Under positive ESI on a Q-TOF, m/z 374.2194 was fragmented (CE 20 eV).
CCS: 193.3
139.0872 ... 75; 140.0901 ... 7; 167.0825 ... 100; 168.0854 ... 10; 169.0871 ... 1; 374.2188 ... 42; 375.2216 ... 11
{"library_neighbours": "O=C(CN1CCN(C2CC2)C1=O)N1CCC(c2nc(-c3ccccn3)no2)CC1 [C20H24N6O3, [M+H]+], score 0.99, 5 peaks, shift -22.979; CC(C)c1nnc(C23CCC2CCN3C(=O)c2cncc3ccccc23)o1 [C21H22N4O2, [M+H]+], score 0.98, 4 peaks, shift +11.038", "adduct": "[M+H]+", "neutral_mass": "373.2114", "formula": "C19H27N5O3", "precursor_ion": "C19H28N5O3+", "fragments": "167.0825 C8H11N2O2+, 139.0872 C7H11N2O+", "smiles": "O=C(CN1CCN(C2CC2)C1=O)N1CCC(c2nc(C3CCC3)no2)CC1"}
